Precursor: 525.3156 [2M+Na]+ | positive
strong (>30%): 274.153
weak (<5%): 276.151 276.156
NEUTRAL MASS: 251.1634
FORMULA: C13H21N3O2
FRAGMENTS: 274.153 C13H21N3NaO2+
RDBE: 5
INSTRUMENT: Bruker timsTOF Pro 2
COLLISION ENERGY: 20 eV
CCS: 228.8
